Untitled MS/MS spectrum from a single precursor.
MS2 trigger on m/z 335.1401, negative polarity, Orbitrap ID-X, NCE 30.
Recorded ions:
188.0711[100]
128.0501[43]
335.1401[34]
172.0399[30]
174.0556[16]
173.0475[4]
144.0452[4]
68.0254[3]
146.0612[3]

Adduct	[M-H]-
Neutral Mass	336.1474
Precursor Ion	C20H19N2O3-
Fragments	188.0711 C11H10NO2-, 174.0556 C10H8NO2-, 173.0475 C10H7NO2-, 172.0399 C10H6NO2-, 146.0612 C9H8NO-, 144.0452 C9H6NO-, 128.0501 C9H6N-
Formula	C20H20N2O3
Rdbe	12
Groups	ester; amide; methoxy; benzene ring; indole
Name	methyl1-[2-(2,3-dimethylanilino)-2-oxoethyl]-1H-indole-3-carboxylate
Smiles	COC(=O)c1cn(CC(=O)Nc2cccc(C)c2C)c2ccccc12
